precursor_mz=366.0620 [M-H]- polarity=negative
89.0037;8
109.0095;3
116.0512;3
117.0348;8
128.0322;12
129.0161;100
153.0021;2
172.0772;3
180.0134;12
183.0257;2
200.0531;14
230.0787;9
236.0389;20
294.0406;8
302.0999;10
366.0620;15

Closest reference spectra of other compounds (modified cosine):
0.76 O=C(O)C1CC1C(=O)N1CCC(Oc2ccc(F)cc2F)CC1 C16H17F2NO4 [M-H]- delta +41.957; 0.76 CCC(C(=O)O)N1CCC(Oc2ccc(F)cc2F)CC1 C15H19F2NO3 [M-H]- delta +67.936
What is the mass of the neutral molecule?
367.0690
Which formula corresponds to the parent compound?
C17H15F2NO4S
Structure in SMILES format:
CC(Oc1ccc(F)c(F)c1)C(=O)NC1CS(=O)(=O)c2ccccc21
Which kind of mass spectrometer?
Bruker timsTOF Pro 2
Energy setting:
stepped 20/40/60 eV
Collision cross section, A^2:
179.4
